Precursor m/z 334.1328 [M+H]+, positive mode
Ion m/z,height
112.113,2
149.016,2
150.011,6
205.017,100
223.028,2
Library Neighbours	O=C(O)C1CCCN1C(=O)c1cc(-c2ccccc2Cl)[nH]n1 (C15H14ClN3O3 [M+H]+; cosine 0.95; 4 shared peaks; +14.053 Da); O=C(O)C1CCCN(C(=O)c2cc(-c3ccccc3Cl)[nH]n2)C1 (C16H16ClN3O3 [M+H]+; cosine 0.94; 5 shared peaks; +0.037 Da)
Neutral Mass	333.1244
Formula	C17H20ClN3O2
Smiles	CC(O)C1CCN(C(=O)c2cc(-c3ccccc3Cl)[nH]n2)CC1
Instrument	Bruker timsTOF Pro 2
Collision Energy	40 eV
